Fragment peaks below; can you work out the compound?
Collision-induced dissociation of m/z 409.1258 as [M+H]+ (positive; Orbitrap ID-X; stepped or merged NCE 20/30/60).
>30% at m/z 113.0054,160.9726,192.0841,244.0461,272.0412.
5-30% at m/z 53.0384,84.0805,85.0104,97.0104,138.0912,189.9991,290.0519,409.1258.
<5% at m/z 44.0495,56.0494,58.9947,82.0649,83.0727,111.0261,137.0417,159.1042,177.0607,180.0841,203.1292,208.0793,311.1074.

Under [M+H]+, neutral M equals 409.1258 - 1.0073 = 408.1185 Da.
100 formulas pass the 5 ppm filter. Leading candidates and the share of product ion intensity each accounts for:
C16H25FN2O5S2 -0.9 ppm, 99%
C17H18F2N6O2S +1.3 ppm, 78%
C19H24N2O4S2 +1.9 ppm, 99%
Coverage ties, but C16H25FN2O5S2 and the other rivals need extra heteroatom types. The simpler C19H24N2O4S2 is right (+1.9 ppm; RDBE 9).
Annotated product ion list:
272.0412 C11H14NO3S2+, loss of C8H11NO
244.0461 C10H14NO2S2+, loss of C9H11NO2
189.9991 C6H8NO2S2+, loss of C13H17NO2
160.9726 C5H5O2S2+, loss of C14H20N2O2
138.0912 C8H12NO+, loss of C11H13NO3S2
Pieces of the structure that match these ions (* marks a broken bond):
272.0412 *C(=O)C1CCCN(S(=O)(=O)c2ccc(C)s2)C1
244.0461 *C1CCCN(S(=O)(=O)c2ccc(C)s2)C1
160.9726 *S(=O)(=O)c1ccc(C)s1
138.0912 *Nc1ccc(OC)c(C)c1
The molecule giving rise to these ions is COc1ccc(NC(=O)C2CCCN(S(=O)(=O)c3ccc(C)s3)C2)cc1C (C19H24N2O4S2).
